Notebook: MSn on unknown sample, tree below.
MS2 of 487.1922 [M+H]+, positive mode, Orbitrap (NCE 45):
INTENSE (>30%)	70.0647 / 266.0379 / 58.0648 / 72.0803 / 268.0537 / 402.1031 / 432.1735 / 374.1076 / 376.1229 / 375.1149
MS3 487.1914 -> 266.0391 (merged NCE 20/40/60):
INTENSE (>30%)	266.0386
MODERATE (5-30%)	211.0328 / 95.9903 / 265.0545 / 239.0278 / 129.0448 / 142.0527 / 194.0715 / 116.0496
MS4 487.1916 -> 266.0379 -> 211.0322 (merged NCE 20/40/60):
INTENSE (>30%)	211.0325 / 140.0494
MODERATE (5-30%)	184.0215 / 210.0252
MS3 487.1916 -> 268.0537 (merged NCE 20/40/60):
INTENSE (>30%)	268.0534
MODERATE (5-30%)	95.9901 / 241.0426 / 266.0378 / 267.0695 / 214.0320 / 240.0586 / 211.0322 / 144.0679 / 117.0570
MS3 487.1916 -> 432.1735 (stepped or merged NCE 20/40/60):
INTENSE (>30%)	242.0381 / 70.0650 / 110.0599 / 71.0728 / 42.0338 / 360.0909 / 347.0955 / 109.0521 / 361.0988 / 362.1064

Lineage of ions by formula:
C26H27N6O2S+ -(C12H19N3O)-> C14H8N3OS+ -(C2HNO)-> C12H7N2S+
C26H27N6O2S+ -(C12H17N3O)-> C14H10N3OS+
Proposed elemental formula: C26H26N6O2S. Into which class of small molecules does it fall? Piperazines. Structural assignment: C=CC(=O)Nc1cccc(Oc2nc(Nc3ccc(N4CCN(C)CC4)cc3)nc3ccsc23)c1. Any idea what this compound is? Olmutinib.
